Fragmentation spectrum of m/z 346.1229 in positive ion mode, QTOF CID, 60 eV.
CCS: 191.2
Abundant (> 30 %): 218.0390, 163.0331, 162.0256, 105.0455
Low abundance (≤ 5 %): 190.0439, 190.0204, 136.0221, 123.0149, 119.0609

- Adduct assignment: [M+H]+
- Monoisotopic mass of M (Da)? 345.1147
- Formula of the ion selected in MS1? C17H20N3O3S+
- Propose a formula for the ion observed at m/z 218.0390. C10H8N3OS+
- Which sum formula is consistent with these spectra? C17H19N3O3S
- Unsaturation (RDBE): 10
- Output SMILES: COC(=O)CN(C(=O)c1cnc(-c2ccncc2)s1)C1CCCC1
